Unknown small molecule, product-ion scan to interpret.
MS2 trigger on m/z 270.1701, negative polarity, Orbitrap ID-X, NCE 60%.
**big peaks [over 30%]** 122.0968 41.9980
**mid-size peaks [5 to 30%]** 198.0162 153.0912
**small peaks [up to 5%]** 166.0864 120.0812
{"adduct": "[M-H]-", "neutral_mass": "271.1784", "fragments": "153.0912 C9H13O2-, 122.0968 C8H12N-, 41.9980 CNO-", "diagnostic_ions": "41.9980 = cyanate", "formula": "C14H25NO4", "rdbe": "3", "groups": "carboxylic acid, carbamate", "smiles": "CC(C)(C)OC(=O)NC(CC1CCCCC1)C(=O)O", "name": "Boc-dl-cha-oh"}
